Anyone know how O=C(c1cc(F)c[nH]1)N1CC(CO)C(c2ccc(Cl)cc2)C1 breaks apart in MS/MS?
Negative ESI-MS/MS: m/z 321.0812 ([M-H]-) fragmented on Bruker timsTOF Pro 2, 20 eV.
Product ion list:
(127.031 72.7) = C5H4FN2O-,(291.064 8.2),(291.071 58.4) = C15H13ClFN2O-,(303.072 5.4) = C16H13ClFN2O-,(321.080 100.0) = C16H15ClFN2O2-
CCS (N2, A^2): 193.8
